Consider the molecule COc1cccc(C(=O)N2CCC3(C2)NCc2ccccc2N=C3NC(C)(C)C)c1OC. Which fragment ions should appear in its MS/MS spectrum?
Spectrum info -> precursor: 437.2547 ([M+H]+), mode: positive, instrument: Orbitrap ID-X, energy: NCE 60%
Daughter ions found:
106.0648;1.00 "C7H8N+"
165.0544;0.52 "C9H9O3+"
133.0758;0.10 "C8H9N2+"
